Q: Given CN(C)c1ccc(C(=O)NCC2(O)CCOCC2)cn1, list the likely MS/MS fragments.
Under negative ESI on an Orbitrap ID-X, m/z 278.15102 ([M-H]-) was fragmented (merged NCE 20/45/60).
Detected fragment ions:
**S, above 30% of base peak** 278.15097
**M, 5-30%** 41.99808	164.08245
**W, below 5%** 69.03406	178.09821	220.10870	230.12956	232.10898	260.13998
